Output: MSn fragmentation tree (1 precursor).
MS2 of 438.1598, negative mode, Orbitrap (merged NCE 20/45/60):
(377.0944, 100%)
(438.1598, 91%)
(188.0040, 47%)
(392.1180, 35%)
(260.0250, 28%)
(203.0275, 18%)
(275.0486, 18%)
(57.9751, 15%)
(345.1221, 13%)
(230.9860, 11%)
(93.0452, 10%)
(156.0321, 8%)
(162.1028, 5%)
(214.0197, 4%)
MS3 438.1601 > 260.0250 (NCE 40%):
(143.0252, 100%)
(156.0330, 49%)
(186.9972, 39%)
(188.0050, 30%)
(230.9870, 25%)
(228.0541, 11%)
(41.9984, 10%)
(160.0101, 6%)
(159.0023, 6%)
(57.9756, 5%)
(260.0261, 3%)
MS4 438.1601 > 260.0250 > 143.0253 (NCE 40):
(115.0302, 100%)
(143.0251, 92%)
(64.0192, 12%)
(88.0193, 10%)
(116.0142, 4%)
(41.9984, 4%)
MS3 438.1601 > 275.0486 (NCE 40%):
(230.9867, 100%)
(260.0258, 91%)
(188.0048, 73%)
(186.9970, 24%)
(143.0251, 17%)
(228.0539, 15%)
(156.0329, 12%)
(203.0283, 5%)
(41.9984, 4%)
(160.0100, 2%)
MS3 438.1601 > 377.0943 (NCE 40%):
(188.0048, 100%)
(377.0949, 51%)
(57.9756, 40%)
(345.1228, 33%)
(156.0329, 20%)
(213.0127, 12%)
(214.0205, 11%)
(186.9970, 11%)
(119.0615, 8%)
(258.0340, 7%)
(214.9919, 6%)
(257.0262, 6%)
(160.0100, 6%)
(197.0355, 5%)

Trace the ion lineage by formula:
C22H24N5O3S- -(C9H13N3)-> C13H11N2O3S-
adduct: [M-H]-
formula: C22H25N5O3S
smiles: CCOC(=O)c1[nH]c2ccc(OC)cc2c1NC(=S)N1CCN(c2ccccn2)CC1
name: ETHYL 5-METHOXY-3-{[4-(PYRIDIN-2-YL)PIPERAZINE-1-CARBOTHIOYL]AMINO}-1H-INDOLE-2-CARBOXYLATE
